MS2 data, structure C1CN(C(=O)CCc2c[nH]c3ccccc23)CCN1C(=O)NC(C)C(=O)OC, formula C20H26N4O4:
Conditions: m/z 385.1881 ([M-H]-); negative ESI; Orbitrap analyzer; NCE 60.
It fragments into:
41.0027 48 C2HO-
41.9979 227 CNO-
58.0291 999 C2H4NO-
72.0447 372 C3H6NO-
84.0445 49 C4H6NO-
85.0762 56 C4H9N2-
113.0109 164
113.0343 45 C4H5N2O2-
125.0710 155 C6H9N2O-
127.0866 833 C6H11N2O-
